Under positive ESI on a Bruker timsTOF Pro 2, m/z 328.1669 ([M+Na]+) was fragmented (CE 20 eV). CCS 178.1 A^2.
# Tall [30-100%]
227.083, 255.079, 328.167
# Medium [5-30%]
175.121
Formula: C13H27N3O3S
Smiles: C1CCCN(C(=O)C(C)NS(=O)(=O)N(CC)CC)C1C
